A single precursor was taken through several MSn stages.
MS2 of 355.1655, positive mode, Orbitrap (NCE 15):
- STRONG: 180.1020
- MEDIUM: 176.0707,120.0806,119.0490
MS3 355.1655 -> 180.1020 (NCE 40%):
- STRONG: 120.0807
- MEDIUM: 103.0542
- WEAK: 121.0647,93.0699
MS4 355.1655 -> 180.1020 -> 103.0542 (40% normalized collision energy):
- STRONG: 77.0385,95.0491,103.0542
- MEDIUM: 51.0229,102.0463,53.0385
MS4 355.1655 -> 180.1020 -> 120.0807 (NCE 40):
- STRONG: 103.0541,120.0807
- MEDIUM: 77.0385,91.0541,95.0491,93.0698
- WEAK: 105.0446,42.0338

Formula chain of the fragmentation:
C20H23N2O4+ -(C10H9NO2)-> C10H14NO2+ -(C2H7NO2)-> C8H7+
C20H23N2O4+ -(C10H9NO2)-> C10H14NO2+ -(C2H4O2)-> C8H10N+
adduct: [M+H]+
formula: C20H22N2O4
smiles: c1ccc(CC(NC(=O)CNC(=O)c2ccc(C)cc2)C(=O)OC)cc1
